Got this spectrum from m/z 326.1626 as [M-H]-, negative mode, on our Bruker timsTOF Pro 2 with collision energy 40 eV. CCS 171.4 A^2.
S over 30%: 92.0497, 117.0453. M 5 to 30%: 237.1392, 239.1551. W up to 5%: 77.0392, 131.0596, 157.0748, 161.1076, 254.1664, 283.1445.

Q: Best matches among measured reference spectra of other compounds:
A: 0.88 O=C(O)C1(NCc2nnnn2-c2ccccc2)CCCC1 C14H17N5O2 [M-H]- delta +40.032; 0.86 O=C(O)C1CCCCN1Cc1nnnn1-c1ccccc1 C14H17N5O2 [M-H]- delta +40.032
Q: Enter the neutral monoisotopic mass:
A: 327.1695
Q: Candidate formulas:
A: C17H21N5O2 (+1.1 ppm), C9H25N7O4S (+3.1 ppm), C13H29NO6S (-5.1 ppm), C14H27F2NO3S (+5.8 ppm); 30 CHNOPSFCl formulas within 10 ppm
Q: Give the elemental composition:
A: C17H21N5O2
Q: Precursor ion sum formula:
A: C17H20N5O2-
Q: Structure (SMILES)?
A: O=C(O)C1CC2CCCCC2N1Cc1nnnn1-c1ccccc1
